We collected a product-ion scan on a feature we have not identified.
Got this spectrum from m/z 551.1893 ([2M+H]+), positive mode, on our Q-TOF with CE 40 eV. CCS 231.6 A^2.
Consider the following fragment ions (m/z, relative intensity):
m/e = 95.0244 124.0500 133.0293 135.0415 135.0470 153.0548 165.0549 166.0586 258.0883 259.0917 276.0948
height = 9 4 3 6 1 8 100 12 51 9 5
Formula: C13H13N3O4
Smiles: COc1ccc(CNC(=O)c2cn[nH]c2)cc1C(=O)O
